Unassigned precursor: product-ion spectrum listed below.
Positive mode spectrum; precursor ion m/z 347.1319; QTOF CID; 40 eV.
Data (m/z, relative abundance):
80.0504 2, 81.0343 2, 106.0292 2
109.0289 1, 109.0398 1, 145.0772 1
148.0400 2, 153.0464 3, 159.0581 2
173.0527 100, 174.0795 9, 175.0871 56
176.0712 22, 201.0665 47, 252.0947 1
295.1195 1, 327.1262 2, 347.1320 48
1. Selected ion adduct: [M+H]+
2. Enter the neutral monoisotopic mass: 346.1241
3. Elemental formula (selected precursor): C17H17F2N4O2+
4. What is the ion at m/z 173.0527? C7H7F2N2O+
5. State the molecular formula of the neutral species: C17H16F2N4O2
6. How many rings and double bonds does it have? 11
7. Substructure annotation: amide; benzene ring; pyrazole
8. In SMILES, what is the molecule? C1(c2nc3ccc(NC(=O)c4cn(CC(F)F)nc4C)cc3o2)CC1
